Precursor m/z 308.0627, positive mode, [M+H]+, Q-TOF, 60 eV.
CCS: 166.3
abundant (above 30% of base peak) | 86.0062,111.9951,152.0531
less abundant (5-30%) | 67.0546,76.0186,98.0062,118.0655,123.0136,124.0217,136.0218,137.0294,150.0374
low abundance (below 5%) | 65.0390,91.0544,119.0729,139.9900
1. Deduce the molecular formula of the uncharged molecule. C14H14ClN3OS
2. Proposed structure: O=C(NC1(c2nccs2)CCCC1)c1ncccc1Cl
